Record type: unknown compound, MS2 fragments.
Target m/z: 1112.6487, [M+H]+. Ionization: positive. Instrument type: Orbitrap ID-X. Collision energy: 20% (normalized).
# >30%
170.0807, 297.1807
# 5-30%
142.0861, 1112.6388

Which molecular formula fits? C57H89N7O15
Suggested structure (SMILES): CCC(C)C1NC(=O)C(NC(=O)C(CC(C)C)N(C)C(=O)C2CCCN2C(=O)C(C)O)C(C)OC(=O)C(Cc2ccc(OC)cc2)N(C)C(=O)C2CCCN2C(=O)C(CC(C)C)NC(=O)C(C)C(=O)C(C(C)C)OC(=O)CC1O
Name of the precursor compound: Didemnin B
